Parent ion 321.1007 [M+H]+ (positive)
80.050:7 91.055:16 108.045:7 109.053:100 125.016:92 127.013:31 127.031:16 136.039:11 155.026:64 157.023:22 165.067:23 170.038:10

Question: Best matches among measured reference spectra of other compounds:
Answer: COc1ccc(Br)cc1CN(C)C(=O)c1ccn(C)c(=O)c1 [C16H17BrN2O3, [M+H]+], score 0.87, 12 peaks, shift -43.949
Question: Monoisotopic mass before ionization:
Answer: 320.0928
Question: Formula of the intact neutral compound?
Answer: C16H17ClN2O3
Question: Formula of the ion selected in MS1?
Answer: C16H18ClN2O3+
Question: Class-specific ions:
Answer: 125.016 = chlorobenzyl; 91.055 = benzyl/tropylium
Question: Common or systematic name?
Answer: N-[(5-chloro-2-methoxyphenyl)methyl]-N,1-dimethyl-2-oxo-1,2-dihydropyridine-4-carboxamide
Question: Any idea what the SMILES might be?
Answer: COc1ccc(Cl)cc1CN(C)C(=O)c1ccn(C)c(=O)c1
Question: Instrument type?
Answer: Bruker timsTOF Pro 2
Question: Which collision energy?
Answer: 40 eV
Question: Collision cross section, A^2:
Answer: 169.5
